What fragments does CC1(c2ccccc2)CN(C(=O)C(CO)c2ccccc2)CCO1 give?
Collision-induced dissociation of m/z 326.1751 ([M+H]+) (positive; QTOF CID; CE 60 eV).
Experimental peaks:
strong (>30%): 77.0394 79.0547 103.0550 144.0814
medium (5-30%): 91.0542 105.0683 107.0499 115.0541 117.0581 117.0695 128.0624 129.0696 130.0642 131.0725 146.0962 155.0731
Collision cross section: 174.2
